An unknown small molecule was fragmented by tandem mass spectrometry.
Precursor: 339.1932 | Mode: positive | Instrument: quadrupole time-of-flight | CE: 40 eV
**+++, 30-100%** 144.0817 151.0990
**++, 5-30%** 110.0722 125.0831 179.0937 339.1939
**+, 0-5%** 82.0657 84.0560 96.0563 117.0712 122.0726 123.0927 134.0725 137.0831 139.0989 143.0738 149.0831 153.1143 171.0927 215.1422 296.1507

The [M+H]+ assignment implies a neutral mass of 339.1932 - 1.0073 = 338.1859 Da.
36 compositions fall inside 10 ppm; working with C18H22N6O (+1.2 ppm; RDBE 11).
Going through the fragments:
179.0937 C8H11N4O+, loss of C10H12N2
153.1143 C7H13N4+, loss of C11H10N2O
151.0990 C7H11N4+, loss of C11H12N2O
144.0817 C10H10N+, loss of C8H13N5O
125.0831 C5H9N4+, loss of C13H14N2O
123.0927 C7H11N2+, loss of C11H12N4O
110.0722 C5H8N3+, loss of C13H15N3O
84.0560 C3H6N3+, loss of C15H17N3O
82.0657 C5H8N+, loss of C13H15N5O
Fragmentation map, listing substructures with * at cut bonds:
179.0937 *C(=O)C1Cn2c(C)nnc2CN1C
153.1143 *C1Cn2c(C)nnc2CN1C
151.0990 *C1Cn2c(C)nnc2CN1C
144.0817 *CCc1ccc2[nH]ccc2c1
Taken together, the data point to Cc1nnc2n1CC(C(=O)NCCc1ccc3[nH]ccc3c1)N(C)C2 (C18H22N6O).
The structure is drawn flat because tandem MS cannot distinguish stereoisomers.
